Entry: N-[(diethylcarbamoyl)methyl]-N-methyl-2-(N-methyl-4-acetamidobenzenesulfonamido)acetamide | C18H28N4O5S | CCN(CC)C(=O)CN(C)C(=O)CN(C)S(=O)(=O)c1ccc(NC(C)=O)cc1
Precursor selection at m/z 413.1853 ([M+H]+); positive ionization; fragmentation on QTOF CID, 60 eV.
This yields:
>30%: m/z 134.061 / 108.045
5-30%: m/z 198.023 / 93.034 / 92.050 / 156.012
<5%: m/z 150.056 / 162.067 / 106.066 / 86.097 / 113.072
Collision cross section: 199.5
